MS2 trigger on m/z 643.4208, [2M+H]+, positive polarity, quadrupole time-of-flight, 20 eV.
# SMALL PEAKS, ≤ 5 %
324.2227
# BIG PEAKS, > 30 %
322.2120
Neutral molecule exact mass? 321.2052
Formula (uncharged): C17H27N3O3
What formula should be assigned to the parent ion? C34H55N6O6+
Fragment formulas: 322.2120 C17H28N3O3+
